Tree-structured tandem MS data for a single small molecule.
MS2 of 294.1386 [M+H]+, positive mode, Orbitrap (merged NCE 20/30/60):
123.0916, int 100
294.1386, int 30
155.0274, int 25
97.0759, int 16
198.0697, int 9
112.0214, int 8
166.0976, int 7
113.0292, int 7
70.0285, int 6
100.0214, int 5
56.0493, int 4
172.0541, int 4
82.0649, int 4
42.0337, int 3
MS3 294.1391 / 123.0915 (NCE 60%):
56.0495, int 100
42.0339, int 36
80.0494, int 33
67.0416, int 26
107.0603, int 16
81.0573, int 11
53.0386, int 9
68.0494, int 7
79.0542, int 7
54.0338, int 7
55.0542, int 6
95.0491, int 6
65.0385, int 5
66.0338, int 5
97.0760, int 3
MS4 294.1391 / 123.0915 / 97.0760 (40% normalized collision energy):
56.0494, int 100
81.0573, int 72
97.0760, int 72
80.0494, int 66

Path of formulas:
C13H20N5OS+, minus C6H9N3OS gives C7H11N2+, minus C2H2 gives C5H9N2+
{"formula": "C13H19N5OS", "smiles": "Cc1ncc(CNC(=O)NC(C)c2cnn(C)c2C)s1"}
